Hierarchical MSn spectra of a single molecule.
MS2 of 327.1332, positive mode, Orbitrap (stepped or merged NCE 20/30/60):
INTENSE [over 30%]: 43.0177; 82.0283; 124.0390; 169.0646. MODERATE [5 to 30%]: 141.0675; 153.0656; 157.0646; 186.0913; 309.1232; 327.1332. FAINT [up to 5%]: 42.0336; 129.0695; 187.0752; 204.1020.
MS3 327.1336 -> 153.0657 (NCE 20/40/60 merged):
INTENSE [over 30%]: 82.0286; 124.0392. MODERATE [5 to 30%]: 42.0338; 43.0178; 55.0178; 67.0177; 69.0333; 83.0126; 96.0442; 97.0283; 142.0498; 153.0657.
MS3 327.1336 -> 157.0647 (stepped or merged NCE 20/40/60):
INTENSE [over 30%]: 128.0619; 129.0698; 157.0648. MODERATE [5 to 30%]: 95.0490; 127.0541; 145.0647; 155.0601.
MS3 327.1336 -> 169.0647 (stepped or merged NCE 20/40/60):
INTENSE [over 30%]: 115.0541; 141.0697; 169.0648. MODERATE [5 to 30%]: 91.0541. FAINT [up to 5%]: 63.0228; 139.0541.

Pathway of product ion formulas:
C18H19N2O4+ -(C11H10O2)-> C7H9N2O2+
C18H19N2O4+ -(C7H10N2O3)-> C11H9O+
C18H19N2O4+ -(C6H10N2O3)-> C12H9O+
- Adduct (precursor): [M+H]+
- What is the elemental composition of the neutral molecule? C18H18N2O4
- Inferred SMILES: o1nc(C)c(C(=O)N2CCC3(CC2)OC(=O)c2ccccc23)c1C
